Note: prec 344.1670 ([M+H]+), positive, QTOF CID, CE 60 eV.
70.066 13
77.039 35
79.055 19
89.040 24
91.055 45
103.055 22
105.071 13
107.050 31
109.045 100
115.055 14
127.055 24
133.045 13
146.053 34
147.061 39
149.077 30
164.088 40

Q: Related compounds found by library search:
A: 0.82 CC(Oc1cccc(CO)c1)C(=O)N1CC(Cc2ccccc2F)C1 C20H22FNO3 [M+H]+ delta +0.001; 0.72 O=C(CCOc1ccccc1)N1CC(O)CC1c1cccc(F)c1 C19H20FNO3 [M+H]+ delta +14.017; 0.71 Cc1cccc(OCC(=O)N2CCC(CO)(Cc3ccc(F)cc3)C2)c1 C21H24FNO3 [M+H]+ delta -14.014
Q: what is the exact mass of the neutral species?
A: 343.1584
Q: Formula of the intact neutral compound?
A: C20H22FNO3
Q: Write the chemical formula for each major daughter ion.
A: 164.088 C10H11FN+; 147.061 C10H8F+; 109.045 C7H6F+
Q: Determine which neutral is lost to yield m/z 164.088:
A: C10H12O3
Q: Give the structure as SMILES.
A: CC(Oc1cccc(CO)c1)C(=O)N1CCCC1c1cccc(F)c1
